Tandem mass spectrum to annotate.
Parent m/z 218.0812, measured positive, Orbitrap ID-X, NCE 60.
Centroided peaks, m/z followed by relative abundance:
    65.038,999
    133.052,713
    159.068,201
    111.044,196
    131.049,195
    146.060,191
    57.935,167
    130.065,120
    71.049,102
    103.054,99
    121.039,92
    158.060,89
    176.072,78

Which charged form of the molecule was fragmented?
[M+H-H2O]+
Anyone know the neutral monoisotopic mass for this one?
235.0845
Precursor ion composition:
C12H12NO3+
Can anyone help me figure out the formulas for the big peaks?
159.068 C10H9NO+; 146.060 C9H8NO+; 133.052 C8H7NO+; 131.049 C9H7O+; 130.065 C9H8N+; 111.044 C6H7O2+; 71.049 C4H7O+; 65.038 C5H5+
Formula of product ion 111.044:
C6H7O2+
Precursor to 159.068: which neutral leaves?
C2H3O2
From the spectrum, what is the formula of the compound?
C12H13NO4
Give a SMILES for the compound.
O(C)C(=O)CC1CC(c2ccc(O)cc2)=NO1
Title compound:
3-(4-HYDROXYPHENYL)-4,5-DIHYDRO-5-ISOXAZOLE-ACETIC ACID METHYL ESTER
